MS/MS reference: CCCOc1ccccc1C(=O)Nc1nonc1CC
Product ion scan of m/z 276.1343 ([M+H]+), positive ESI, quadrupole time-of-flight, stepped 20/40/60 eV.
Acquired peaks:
77.040 | 0.02 "C6H5+"; 91.055 | 0.09 "C7H7+"; 93.034 | 0.15 "C6H5O+"; 107.050 | 0.34 "C7H7O+"; 119.050 | 0.19 "C8H7O+"; 121.029 | 1.00 "C7H5O2+"; 133.065 | 0.03 "C9H9O+"; 135.081 | 0.16 "C9H11O+"; 145.066 | 0.10 "C10H9O+"; 163.076 | 0.75 "C10H11O2+"; 234.088 | 0.03 "C11H12N3O3+"
CCS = 158.2
